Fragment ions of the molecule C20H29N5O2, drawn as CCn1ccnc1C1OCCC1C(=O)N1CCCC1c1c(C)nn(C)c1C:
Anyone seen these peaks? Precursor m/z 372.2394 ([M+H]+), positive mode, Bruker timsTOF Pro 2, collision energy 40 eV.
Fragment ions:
Low abundance: 175.087 [C10H11N2O+]	147.093 [C9H11N2+]	123.056 [C6H7N2O+]	97.077 [C5H9N2+]	163.087 [C9H11N2O+]	258.161 [C15H20N3O+]	97.029 [C5H5O2+]. Less abundant: 149.108 [C9H13N2+]	163.124 [C10H15N2+]	137.108 [C8H13N2+]	125.072 [C6H9N2O+]	121.077 [C7H9N2+]	136.100 [C8H12N2+]	206.130 [C11H16N3O+]. Abundant: 167.119 [C9H15N2O+]	193.098 [C10H13N2O2+].
